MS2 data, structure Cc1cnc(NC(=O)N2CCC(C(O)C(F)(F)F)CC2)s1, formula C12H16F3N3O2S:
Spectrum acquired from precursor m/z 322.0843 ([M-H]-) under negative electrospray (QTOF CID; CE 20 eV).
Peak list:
ions <- data.frame(mass_to_charge = c(252.0812, 322.0847, 112.0765, 182.0797),
  intensity = c(100, 40, 8, 4))
